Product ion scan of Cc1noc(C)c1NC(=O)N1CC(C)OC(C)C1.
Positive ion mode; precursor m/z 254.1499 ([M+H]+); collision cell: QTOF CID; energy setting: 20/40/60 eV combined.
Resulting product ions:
**LARGE, over 30%** 142.0866
**MEDIUM, 5 to 30%** 84.0449; 98.0971; 116.1077; 254.1514
**SMALL, up to 5%** 114.0916; 139.0507
